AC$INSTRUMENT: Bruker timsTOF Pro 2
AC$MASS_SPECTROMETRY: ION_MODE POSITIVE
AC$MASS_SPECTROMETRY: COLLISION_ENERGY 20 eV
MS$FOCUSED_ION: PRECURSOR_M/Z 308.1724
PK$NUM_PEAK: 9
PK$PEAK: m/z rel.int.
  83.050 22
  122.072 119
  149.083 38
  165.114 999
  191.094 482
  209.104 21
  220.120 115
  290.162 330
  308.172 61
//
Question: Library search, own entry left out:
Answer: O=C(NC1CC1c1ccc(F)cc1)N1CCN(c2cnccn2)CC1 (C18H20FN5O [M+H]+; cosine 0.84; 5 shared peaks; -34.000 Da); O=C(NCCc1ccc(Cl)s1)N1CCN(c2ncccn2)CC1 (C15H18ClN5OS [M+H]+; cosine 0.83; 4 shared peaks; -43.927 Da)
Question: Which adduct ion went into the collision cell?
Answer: [M+H]+
Question: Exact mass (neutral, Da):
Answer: 307.1644
Question: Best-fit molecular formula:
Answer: C14H21N5O3
Question: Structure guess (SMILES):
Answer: CCC(CNC(=O)N1CCN(c2ncccn2)CC1)C(=O)O
